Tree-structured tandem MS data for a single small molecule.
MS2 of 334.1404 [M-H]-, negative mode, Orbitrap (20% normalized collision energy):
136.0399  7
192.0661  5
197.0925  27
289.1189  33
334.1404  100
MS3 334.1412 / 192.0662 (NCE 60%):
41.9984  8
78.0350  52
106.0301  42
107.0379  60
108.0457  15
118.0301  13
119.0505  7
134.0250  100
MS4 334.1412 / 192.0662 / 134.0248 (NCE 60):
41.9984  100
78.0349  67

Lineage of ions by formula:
C16H20N3O5-, minus C6H10N2O2 gives C10H10NO3-, minus C3H6O gives C7H4NO2-
- Formula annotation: C16H21N3O5
- Assigned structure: C(N)(=O)C1(O)CCCN(C(C)C(=O)Nc2ccc3c(c2)OCO3)C1
